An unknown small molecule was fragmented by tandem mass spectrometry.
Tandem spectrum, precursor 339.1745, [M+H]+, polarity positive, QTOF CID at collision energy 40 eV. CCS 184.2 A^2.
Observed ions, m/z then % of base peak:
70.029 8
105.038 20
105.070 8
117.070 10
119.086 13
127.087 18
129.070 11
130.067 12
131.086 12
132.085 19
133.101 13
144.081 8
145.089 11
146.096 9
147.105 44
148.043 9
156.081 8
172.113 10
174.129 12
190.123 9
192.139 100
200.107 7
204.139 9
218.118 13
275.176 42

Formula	C17H26N2O3S
Groups	urea, benzene ring, morpholine
Smiles	C1C(c2ccc(CC)cc2)OCCN1C(=O)NC(C)CS(C)=O
